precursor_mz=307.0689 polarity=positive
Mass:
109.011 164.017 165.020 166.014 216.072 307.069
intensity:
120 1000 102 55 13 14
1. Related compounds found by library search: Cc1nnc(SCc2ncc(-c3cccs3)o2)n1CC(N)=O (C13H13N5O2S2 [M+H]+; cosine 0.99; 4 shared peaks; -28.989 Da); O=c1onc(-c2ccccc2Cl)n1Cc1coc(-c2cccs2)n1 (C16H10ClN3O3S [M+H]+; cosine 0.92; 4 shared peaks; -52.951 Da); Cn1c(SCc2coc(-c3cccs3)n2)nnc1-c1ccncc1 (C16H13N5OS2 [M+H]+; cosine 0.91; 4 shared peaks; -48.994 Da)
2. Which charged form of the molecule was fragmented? [M+H]+
3. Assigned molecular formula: C13H14N4OS2
4. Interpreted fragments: 164.017 C8H6NOS+
5. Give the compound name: 3-ethyl-4-methyl-5-({[5-(thiophen-2-yl)-1,3-oxazol-2-yl]methyl}sulfanyl)-4H-1,2,4-triazole
6. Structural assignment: c1ccc(-c2cnc(CSc3nnc(CC)n3C)o2)s1
7. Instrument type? Bruker timsTOF Pro 2
8. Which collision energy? 20 eV
9. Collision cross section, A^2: 172.0
